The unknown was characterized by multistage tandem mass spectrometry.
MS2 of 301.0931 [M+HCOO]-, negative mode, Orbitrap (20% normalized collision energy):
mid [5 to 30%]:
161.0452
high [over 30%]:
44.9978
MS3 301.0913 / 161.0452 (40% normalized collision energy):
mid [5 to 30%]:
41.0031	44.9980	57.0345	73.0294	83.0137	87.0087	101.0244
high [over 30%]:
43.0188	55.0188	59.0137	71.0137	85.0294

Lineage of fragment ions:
C13H17O8-, minus C7H8O3 gives C6H9O5-
Which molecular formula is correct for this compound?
C12H16O6
Inferred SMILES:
OCC1OC(Oc2ccccc2)C(O)C(O)C1O
Any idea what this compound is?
Phenyl beta-D-glucopyranoside
Usual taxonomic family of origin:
Orchidaceae
